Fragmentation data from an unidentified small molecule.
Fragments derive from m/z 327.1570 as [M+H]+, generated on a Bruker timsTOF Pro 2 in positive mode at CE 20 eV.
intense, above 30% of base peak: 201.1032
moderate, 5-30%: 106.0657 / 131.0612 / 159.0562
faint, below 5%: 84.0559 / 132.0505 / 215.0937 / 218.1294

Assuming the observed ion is [M+H]+, M is 327.1570 - 1.0073 = 326.1497 Da.
Q: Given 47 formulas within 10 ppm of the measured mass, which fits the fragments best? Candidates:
C13H19FN6O3 -1.7 ppm, 99%
C16H18N6O2 +1.8 ppm, 100%
C13H22N6O2S -8.5 ppm, 99%
Most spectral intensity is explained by C16H18N6O2; it sits at +1.8 ppm with RDBE 11.
Fragment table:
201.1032 C12H13N2O+, loss of C4H6N4O
159.0562 C9H7N2O+, loss of C7H12N4O
131.0612 C8H7N2+, loss of C8H12N4O2
106.0657 C7H8N+, loss of C9H11N5O2
Hence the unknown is CCCc1nc(C(NC(=O)Nc2cn[nH]c2)c2ccccc2)no1, corresponding to C16H18N6O2.
